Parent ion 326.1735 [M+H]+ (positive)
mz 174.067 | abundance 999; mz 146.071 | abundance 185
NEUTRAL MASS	325.1651
CANDIDATE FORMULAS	C13H28FN3OS2 (+1.4 ppm), C15H24ClN5O (-2.2 ppm), C16H19N7O (+3.4 ppm); 31 CHNOPSFCl formulas within 10 ppm
FORMULA	C16H19N7O
FRAGMENTS	174.067 C9H8N3O+; 146.071 C8H8N3+
SMILES	Cc1nn(C)c2ncc(C(=O)N3CCCCC3c3nc[nH]n3)cc12
INSTRUMENT	Bruker timsTOF Pro 2
COLLISION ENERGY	40 eV
CCS	179.7
